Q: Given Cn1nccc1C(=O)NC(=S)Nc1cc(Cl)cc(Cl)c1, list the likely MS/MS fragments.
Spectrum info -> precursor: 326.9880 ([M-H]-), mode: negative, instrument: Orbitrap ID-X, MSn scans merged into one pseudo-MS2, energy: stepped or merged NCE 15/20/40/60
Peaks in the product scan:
strong (>30%): 41.9983 [CNO-] 124.0512 [C5H6N3O-] 268.0047
medium (5-30%): 54.0348 81.0458 [C4H5N2-] 184.9676 185.9518
weak (<5%): 57.9751 [CNS-] 148.9909 326.9883 [C12H9Cl2N4OS-]
